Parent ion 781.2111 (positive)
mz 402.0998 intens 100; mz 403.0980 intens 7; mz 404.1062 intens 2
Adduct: [2M+Na]+
Formula: C19H17N5O2S
Instrument: Bruker timsTOF Pro 2
Collision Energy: 60 eV
Ccs: 264.1
